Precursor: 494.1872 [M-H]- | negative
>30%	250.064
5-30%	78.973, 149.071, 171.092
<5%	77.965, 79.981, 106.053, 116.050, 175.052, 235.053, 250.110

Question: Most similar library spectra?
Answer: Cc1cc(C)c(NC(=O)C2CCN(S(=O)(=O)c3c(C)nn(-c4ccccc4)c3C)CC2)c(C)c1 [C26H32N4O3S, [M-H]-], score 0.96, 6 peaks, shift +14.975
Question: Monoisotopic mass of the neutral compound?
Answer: 495.1940
Question: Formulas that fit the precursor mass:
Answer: C20H32F2N3O7P (-0.2 ppm), C25H29N5O4S (+0.9 ppm), C21H38Cl2F3NO2S (-1.5 ppm), C23H34N3O5PS (-2.4 ppm), C31H30NO3P (-3.7 ppm); 139 CHNOPSFCl formulas within 5 ppm
Question: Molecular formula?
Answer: C25H29N5O4S
Question: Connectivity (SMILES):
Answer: S(=O)(=O)(c1c(C)nn(-c2ccccc2)c1C)N1CCC(C(=O)Nc2ccc(NC(C)=O)cc2)CC1
Question: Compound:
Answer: 1-[(3,5-DIMETHYL-1-PHENYL-1H-PYRAZOL-4-YL)SULFONYL]-N-(4-ACETAMIDOPHENYL)PIPERIDINE-4-CARBOXAMIDE
Question: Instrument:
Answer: Orbitrap ID-X
Question: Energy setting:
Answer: 60% (normalized)
